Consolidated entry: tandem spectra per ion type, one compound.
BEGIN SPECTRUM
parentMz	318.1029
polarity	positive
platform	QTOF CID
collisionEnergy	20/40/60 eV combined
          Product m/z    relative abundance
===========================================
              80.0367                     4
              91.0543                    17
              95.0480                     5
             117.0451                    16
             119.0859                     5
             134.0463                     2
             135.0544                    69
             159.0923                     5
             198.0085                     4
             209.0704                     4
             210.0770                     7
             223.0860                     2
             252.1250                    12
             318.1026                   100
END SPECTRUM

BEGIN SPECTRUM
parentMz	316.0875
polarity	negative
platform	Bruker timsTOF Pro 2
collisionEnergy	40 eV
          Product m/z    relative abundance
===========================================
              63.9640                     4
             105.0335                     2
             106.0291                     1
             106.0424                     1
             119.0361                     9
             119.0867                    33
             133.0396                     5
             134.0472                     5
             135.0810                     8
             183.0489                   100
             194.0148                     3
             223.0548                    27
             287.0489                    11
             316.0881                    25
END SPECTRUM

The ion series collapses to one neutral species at 317.0956 from 318.1029 as [M+H]+; 317.0948 from 316.0875 as [M-H]-.
Question: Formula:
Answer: C14H15N5O2S
Question: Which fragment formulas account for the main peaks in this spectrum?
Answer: from the [M-H]- precursor, 287.0489 C12H9N5O2S-; 183.0489 C9H11O2S-; 134.0472 C5H4N5-; 119.0867 C9H11-; 119.0361 C5H3N4-
Question: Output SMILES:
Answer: CCCc1ccc(S(=O)(=O)Nc2nc3ncccn3n2)cc1
